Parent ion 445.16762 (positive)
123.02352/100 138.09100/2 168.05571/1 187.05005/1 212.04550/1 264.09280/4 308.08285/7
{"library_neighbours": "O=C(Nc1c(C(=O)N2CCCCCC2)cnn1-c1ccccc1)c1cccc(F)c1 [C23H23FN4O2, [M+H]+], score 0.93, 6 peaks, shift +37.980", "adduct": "[M+H]+", "formula": "C25H21FN4O3", "fragments": "308.08285 C17H11FN3O2+, 264.09280 C16H11FN3+, 123.02352 C7H4FO+", "smiles": "CCOc1ccc(NC(=O)c2cnn(-c3ccccc3)c2NC(=O)c2ccccc2F)cc1", "instrument": "Orbitrap ID-X", "collision_energy": "60% (normalized)"}
